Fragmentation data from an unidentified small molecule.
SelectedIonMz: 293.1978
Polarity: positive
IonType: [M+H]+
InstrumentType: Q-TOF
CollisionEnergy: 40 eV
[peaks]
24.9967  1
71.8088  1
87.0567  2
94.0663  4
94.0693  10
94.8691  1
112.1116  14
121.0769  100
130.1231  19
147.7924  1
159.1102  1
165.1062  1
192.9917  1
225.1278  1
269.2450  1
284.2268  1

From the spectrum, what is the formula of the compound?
C15H24N4O2
Give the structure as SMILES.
CN(CC1CCCC1O)C(=O)NC1CCCc2cn[nH]c21
